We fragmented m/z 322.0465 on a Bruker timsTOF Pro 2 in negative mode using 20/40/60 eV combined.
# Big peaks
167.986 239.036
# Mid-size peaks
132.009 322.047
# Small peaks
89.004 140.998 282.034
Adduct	[M-H]-
Formula	C13H13ClF3NO3
Smiles	O=C(Nc1ccc(OCC(F)(F)F)c(Cl)c1)C1CCCO1
